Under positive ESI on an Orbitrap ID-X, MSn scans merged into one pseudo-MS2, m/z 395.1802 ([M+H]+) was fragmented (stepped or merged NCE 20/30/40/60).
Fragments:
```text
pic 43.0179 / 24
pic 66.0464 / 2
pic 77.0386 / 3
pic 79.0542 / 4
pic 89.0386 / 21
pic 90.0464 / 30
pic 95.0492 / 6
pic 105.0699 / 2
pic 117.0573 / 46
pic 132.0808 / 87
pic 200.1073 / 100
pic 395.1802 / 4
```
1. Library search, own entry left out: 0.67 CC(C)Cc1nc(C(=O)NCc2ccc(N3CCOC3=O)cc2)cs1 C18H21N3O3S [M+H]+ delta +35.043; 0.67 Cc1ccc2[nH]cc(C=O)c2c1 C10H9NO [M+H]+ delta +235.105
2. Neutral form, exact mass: 394.1715
3. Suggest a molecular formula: C23H26N2O2S
4. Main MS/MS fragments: 200.1073 C13H14NO+; 132.0808 C9H10N+; 90.0464 C7H6+
5. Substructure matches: amide, thioether, benzene ring
6. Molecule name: iCRT3
7. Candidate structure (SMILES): CCc1ccc(-c2nc(CSCC(=O)NCCc3ccccc3)c(C)o2)cc1
